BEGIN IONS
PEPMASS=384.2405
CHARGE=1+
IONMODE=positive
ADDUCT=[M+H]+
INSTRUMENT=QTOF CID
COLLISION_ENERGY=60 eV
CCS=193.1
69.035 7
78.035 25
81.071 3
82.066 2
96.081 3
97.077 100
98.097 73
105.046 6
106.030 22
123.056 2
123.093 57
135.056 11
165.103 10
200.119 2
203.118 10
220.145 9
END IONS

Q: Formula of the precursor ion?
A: C21H30N5O2+
Q: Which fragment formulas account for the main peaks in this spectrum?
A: 203.118 C12H15N2O+, 165.103 C9H13N2O+, 135.056 C7H7N2O+, 123.093 C7H11N2+, 106.030 C6H4NO+, 98.097 C6H12N+, 97.077 C5H9N2+, 78.035 C5H4N+
Q: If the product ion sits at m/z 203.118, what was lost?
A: C9H15N3O
Q: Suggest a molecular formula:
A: C21H29N5O2
Q: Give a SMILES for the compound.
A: Cc1cc(C)n(C(C)CC(=O)N2CCC(CNC(=O)c3ccccn3)CC2)n1
